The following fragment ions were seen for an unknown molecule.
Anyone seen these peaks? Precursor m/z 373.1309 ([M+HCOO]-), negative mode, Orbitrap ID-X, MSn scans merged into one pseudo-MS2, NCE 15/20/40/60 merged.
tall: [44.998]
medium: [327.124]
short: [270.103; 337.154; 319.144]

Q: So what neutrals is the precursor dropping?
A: CH2O2 (formic acid from the adduct) to 327.124
Q: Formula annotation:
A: C20H16N4O
Q: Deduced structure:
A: CNC(=O)c1ccc(-c2cnc3cnc(-c4ccccc4)cn23)cc1
Q: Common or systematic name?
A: AZ32
